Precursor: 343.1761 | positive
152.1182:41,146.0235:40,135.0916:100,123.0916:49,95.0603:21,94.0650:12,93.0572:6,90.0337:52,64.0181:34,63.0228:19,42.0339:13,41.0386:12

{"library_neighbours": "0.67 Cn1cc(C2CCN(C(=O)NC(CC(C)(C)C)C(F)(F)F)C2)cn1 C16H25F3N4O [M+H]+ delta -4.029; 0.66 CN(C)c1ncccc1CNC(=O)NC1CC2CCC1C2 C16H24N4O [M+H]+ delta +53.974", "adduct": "[M+H]+", "formula": "C18H22N4O3", "groups": "ester; urea; benzene ring; pyrrolidine; pyrazole", "smiles": "CCOC(=O)c1ccc(NC(=O)N2CCC(c3cnn(C)c3)C2)cc1", "instrument": "Orbitrap ID-X, MSn scans merged into one pseudo-MS2", "collision_energy": "NCE 20/30/40/60 merged"}
